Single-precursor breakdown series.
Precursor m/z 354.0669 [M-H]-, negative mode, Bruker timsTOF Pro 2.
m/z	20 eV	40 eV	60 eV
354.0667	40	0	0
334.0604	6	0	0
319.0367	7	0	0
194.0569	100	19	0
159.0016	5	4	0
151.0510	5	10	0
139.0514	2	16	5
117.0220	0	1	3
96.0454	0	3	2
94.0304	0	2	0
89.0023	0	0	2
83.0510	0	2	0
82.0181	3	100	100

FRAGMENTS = 194.0569 C8H8N3O3-, 139.0514 C6H7N2O2-
FORMULA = C15H15ClFN3O4
SMILES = COc1cc(Cl)c(F)c(C(=O)NC2COCC2Oc2cn[nH]c2)c1
